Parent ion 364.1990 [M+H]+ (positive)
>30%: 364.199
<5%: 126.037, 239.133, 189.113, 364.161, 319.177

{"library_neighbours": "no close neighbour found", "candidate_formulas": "C18H21N9 (-0.7 ppm), C11H27F2N5O6 (-3.3 ppm), C14H29ClF3N3O2 (+4.6 ppm); 17 CHNOPSFCl formulas within 5 ppm", "formula": "C18H21N9", "smiles": "Cc1cc2c(N3CCCN(c4ccc5nnc(C)n5n4)CC3)nccn2n1", "instrument": "Orbitrap ID-X", "collision_energy": "20% (normalized)"}
